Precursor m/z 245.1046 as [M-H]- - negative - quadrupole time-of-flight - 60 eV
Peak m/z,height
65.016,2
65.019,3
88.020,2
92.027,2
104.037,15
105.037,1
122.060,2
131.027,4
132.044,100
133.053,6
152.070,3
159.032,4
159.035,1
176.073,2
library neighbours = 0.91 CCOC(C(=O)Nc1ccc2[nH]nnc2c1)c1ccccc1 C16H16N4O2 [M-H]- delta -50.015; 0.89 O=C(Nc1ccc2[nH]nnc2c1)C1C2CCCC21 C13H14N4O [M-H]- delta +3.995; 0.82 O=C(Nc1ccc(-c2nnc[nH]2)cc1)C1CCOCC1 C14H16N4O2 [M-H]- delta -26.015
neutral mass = 246.1117
formula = C12H14N4O2
name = N-(1H-1,2,3-benzotriazol-5-yl)oxane-3-carboxamide
smiles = O=C(Nc1ccc2[nH]nnc2c1)C1CCCOC1
